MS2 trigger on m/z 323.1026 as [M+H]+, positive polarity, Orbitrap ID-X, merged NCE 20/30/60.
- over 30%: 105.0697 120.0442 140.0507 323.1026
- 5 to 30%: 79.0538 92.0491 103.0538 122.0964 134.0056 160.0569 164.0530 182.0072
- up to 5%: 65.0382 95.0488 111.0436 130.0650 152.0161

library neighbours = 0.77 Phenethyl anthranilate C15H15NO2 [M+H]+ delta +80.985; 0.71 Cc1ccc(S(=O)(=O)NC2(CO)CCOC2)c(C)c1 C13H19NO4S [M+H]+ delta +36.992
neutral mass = 322.0951
formula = C16H16F2N2OS
fragments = 140.0507 C7H7FNO+; 120.0442 C7H6NO+; 105.0697 C8H9+
class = Benzenoids > Benzene and substituted derivatives > N-phenylthioureas
smiles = FC(F)Oc1ccccc1NC(=S)NCCc1ccccc1
